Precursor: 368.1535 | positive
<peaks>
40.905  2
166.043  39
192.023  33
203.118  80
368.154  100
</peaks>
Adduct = [M+H]+
Formula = C19H21N5OS
Fragments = 203.118 C12H15N2O+; 192.023 C8H6N3OS+; 166.043 C7H8N3S+
Smiles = Cn1cc(-c2ncc(C(=O)N3CC(CN)C(c4ccccc4)C3)s2)cn1
Name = 1-[(3R,4R)-1-[2-(1-methyl-1H-pyrazol-4-yl)-1,3-thiazole-5-carbonyl]-4-phenylpyrrolidin-3-yl]methanamine
Instrument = Orbitrap ID-X
Collision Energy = NCE 15
